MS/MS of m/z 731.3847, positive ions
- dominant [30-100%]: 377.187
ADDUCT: [2M+Na]+
FORMULA: C18H30N2O3S
INSTRUMENT: Bruker timsTOF Pro 2
COLLISION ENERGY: 60 eV
CCS: 270.2
